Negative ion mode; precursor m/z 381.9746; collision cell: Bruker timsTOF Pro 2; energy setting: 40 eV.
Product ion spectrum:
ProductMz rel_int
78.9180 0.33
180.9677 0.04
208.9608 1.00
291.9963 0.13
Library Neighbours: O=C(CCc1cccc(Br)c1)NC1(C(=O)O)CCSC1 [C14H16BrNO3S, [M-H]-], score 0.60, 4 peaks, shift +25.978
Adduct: [M-H]-
Neutral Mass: 382.9827
Formula: C15H14BrNO4S
Smiles: Cc1c(C(=O)NC2(C(=O)O)CCSC2)oc2ccc(Br)cc12
Name: 3-(5-bromo-3-methyl-1-benzofuran-2-amido)thiolane-3-carboxylic acid
